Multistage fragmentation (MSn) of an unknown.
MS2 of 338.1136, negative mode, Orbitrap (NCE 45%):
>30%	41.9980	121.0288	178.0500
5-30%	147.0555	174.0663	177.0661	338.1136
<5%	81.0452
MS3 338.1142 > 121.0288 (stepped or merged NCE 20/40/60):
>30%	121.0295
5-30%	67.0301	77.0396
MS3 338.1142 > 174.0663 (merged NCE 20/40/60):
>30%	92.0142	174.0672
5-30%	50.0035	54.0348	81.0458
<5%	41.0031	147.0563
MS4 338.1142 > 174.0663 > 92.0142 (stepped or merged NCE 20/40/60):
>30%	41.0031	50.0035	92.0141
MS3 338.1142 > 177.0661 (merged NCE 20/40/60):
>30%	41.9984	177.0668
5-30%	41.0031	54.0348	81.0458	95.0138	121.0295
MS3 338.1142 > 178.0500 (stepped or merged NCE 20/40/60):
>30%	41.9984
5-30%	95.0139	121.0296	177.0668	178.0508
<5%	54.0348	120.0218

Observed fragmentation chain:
C18H16N3O4- -(C11H11N3O2)-> C7H5O2-
C18H16N3O4- -(C9H8O3)-> C9H8N3O- -(C4H6N2)-> C5H2NO-
C18H16N3O4- -(C9H8N2O)-> C9H8NO3-
{"adduct": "[M-H]-", "formula": "C18H17N3O4", "smiles": "c1cnn(C)c1-c1ccc(CNC(=O)c2ccc(C(=O)OC)cc2)o1"}
